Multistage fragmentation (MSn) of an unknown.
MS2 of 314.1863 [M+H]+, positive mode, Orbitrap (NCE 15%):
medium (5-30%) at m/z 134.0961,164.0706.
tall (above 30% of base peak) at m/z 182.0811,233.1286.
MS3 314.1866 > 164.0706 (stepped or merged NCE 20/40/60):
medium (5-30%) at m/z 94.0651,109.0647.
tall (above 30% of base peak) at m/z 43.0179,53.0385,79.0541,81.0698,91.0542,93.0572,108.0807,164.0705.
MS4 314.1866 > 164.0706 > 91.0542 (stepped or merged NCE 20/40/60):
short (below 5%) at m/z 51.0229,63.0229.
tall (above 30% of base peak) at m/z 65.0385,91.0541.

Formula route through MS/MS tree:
C18H24N3O2+ -(C9H14N2)-> C9H10NO2+ -(C2H3NO2)-> C7H7+
FORMULA: C18H23N3O2
SMILES: CCc1[nH]c(=O)c(C(=O)N2CCCC2c2cccn2C)cc1C
